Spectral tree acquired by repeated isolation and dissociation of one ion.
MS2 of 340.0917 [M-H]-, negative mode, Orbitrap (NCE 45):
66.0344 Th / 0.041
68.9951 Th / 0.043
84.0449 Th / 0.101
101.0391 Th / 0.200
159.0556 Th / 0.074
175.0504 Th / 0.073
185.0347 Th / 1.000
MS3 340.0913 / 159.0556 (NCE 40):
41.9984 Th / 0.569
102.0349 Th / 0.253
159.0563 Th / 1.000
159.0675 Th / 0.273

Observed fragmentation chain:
C15H13F3N3O3-, minus C6H6F3NO2 gives C9H7N2O-
Proposed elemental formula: C15H14F3N3O3
SMILES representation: O=C(Cc1n[nH]c(=O)c2ccccc12)N1CCOC(C(F)(F)F)C1
